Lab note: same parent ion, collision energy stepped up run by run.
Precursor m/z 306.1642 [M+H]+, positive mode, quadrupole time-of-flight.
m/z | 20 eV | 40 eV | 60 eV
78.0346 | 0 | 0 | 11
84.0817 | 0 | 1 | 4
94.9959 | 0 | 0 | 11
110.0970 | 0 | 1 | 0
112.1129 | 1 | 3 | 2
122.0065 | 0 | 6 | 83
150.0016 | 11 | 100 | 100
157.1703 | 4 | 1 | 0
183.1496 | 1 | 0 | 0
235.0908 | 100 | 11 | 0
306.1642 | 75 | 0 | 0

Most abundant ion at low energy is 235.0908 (C12H15N2OS+); at high energy it is 150.0016 (C7H4NOS+).
formula	C16H23N3OS
smiles	CCN(CCCN1CCCC1)C(=O)c1cc2[nH]ccc2s1
name	N-ethyl-N-[3-(pyrrolidin-1-yl)propyl]-4H-thieno[3,2-b]pyrrole-2-carboxamide
